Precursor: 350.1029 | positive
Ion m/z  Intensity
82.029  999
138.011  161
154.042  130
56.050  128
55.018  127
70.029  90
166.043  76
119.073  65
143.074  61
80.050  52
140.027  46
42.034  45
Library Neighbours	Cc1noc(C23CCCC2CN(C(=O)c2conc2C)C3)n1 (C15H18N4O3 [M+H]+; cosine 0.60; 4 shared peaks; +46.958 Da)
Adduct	[M+H]+
Formula	C15H16ClN5O3
Smiles	O=C(O)Cn1cc(C(=O)N2CCN(c3cccc(Cl)c3)CC2)nn1
Instrument	Orbitrap ID-X
Collision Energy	NCE 60
